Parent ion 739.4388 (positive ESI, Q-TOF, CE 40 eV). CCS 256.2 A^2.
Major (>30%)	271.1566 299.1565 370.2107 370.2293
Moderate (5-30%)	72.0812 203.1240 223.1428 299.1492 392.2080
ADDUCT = [2M+H]+
FORMULA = C20H27N5O2
FRAGMENTS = 299.1492 C16H19N4O2+, 271.1566 C15H19N4O+, 72.0812 C4H10N+
RDBE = 10
SMILES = CC(C)(C)n1cc(C(=O)NC(Cc2ccccc2)C(=O)N2CCCC2)nn1
